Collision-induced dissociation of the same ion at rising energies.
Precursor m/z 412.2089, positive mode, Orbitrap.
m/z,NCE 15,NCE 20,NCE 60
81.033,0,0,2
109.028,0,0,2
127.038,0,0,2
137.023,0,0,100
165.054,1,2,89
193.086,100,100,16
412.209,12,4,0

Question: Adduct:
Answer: [M+H]+
Question: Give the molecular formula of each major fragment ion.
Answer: 193.086 C11H13O3+; 165.054 C9H9O3+
Question: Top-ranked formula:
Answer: C20H25N7O3
Question: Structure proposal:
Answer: CCOc1ccc(C(=O)N2CCN(c3ncnc4c3nnn4C)CC2)cc1OCC
